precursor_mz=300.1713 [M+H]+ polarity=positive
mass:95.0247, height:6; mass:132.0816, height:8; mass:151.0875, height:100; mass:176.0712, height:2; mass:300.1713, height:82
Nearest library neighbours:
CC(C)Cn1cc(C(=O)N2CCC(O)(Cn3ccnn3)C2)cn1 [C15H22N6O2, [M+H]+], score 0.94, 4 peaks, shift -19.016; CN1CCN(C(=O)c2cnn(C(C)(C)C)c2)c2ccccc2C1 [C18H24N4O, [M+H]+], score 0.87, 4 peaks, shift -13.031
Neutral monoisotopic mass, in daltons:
299.1634
Formula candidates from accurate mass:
C17H21N3O2 (+2.2 ppm), C10H18FN9O (+7.3 ppm), C13H27ClFNO3 (-7.8 ppm); 22 CHNOPSFCl formulas within 10 ppm
So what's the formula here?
C17H21N3O2
Which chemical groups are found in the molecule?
amide, alcohol, benzene ring, pyrazole
Give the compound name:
{1-[1-(2-methylpropyl)-1H-pyrazole-4-carbonyl]-2,3-dihydro-1H-indol-3-yl}methanol
Elucidated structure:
CC(C)Cn1cc(C(=O)N2CC(CO)c3ccccc32)cn1
Which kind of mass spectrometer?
Bruker timsTOF Pro 2
CE:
20 eV
CCS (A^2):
172.8
